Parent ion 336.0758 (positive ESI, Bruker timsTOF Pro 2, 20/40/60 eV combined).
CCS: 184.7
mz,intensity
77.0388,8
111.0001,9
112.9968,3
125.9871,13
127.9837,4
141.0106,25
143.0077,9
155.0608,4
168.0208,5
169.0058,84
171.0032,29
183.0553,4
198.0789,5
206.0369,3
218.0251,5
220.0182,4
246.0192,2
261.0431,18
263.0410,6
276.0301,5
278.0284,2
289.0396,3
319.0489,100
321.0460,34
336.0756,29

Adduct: [M+H]+
Fragments: 319.0489 C15H12ClN2O4+, 261.0431 C13H10ClN2O2+, 169.0058 C8H6ClO2+, 141.0106 C7H6ClO+, 111.0001 C6H4Cl+
Diagnostic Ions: 77.0388 = phenyl
Formula: C15H14ClN3O4
Groups: amide; methoxy; benzene ring; pyridine; aryl chloride
Smiles: COc1cc(Cl)cc(C(=O)Nc2cnc(OC)c(C(N)=O)c2)c1
